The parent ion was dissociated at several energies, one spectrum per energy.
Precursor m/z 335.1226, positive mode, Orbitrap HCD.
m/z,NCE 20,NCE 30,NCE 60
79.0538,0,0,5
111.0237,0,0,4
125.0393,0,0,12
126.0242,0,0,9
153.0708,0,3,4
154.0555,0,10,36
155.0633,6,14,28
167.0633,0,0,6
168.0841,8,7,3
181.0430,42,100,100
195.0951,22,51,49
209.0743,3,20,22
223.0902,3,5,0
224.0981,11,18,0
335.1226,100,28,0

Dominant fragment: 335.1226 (C17H20FN2O2S+) at low energy, 181.0430 (C8H9N2OS+) at high energy.
{"adduct": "[M+H]+", "fragments": "224.0981 C11H16N2OS+; 209.0743 C10H13N2OS+; 195.0951 C10H15N2S+; 181.0430 C8H9N2OS+; 155.0633 C7H11N2S+; 154.0555 C7H10N2S+; 125.0393 C7H6FO+", "formula": "C17H19FN2O2S", "smiles": "CCC(Oc1ccc(F)cc1)C(=O)Nc1nc2c(s1)CCCC2"}
